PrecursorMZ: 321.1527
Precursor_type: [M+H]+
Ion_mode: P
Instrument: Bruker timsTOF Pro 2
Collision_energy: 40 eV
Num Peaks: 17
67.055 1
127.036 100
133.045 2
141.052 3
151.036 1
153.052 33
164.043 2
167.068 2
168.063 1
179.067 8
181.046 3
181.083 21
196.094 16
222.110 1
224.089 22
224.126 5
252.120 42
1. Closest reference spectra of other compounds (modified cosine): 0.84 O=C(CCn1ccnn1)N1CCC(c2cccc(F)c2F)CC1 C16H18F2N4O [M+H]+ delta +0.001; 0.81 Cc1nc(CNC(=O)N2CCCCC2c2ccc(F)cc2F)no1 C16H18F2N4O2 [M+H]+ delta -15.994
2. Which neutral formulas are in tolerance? C16H18F2N4O (+1.7 ppm), C13H19F3N4O2 (-1.8 ppm), C13H24F4O2S (+6.6 ppm), C18H21FO4 (+9.5 ppm); 36 CHNOPSFCl formulas within 10 ppm
3. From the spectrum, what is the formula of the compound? C16H18F2N4O
4. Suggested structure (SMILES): O=C(CCn1ccnn1)N1CCCC(c2cc(F)ccc2F)C1
5. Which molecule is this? 1-[3-(2,5-difluorophenyl)piperidin-1-yl]-3-(1H-1,2,3-triazol-1-yl)propan-1-one
